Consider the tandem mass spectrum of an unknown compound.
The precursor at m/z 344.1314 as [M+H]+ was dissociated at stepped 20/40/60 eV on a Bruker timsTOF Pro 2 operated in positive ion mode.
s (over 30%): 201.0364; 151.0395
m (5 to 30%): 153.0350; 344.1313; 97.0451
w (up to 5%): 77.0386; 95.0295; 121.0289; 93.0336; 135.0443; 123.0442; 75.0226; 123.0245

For [M+H]+ the neutral molecule weighs 344.1314 - 1.0073 = 343.1241.
Q: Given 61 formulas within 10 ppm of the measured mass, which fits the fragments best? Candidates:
C17H15F2N5O -1.0 ppm, 100%
C16H19F2NO5 +2.9 ppm, 100%
C19H18FNO4 +6.2 ppm, 100%
Coverage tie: C16H19F2NO5 and C17H15F2N5O. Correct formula C16H19F2NO5, mass error +2.9 ppm, RDBE 7.
Can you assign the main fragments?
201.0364 C9H7F2O3+, loss of C7H13NO2
153.0350 C8H6FO2+, loss of C8H14FNO3
151.0395 C8H7O3+, loss of C8H13F2NO2
77.0386 C6H5+, loss of C10H15F2NO5; phenyl
Matched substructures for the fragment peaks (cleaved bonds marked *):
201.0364 *Cc1cc2c(cc1OC(F)F)OCO2
151.0395 *Cc1cc2c(cc1O*)OCO2
Candidate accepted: CC1CC(C(=O)O)CN(Cc2cc3c(cc2OC(F)F)OCO3)C1, C16H19F2NO5.
